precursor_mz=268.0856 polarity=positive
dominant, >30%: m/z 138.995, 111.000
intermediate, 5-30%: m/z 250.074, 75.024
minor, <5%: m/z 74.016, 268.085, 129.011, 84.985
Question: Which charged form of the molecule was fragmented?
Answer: [M+H]+
Question: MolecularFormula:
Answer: C12H14ClN3O2
Question: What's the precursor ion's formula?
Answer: C12H15ClN3O2+
Question: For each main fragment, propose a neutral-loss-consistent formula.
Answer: 250.074 C12H13ClN3O+, 111.000 C6H4Cl+, 75.024 C6H3+, 74.016 C6H2+
Question: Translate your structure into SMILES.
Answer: CC(CO)N(C)c1nnc(-c2cccc(Cl)c2)o1
Question: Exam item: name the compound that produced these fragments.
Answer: (2R)-2-{[5-(3-chlorophenyl)-1,3,4-oxadiazol-2-yl](methyl)amino}propan-1-ol
Question: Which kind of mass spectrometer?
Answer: Bruker timsTOF Pro 2
Question: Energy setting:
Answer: stepped 20/40/60 eV
